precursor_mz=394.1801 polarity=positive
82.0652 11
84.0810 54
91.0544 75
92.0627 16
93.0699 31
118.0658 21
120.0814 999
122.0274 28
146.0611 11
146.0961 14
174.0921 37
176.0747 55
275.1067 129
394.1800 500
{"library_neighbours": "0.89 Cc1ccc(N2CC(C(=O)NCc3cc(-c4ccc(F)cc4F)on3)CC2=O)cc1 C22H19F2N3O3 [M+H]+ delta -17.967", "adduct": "[M+H]+", "candidate_formulas": "C18H25FN5O2P (-0.4 ppm), C19H27N3O4S (+1.5 ppm), C21H29Cl2N3 (-2.6 ppm), C13H25FN7O4P (+9.8 ppm); 91 CHNOPSFCl formulas within 10 ppm", "formula": "C19H27N3O4S", "smiles": "CCS(=O)(=O)N1CCC(NC(=O)C2CC(=O)N(c3ccc(C)cc3)C2)CC1", "name": "N-[1-(ethanesulfonyl)piperidin-4-yl]-1-(4-methylphenyl)-5-oxopyrrolidine-3-carboxamide", "instrument": "Bruker timsTOF Pro 2", "collision_energy": "20/40/60 eV combined", "ccs": "188.9"}
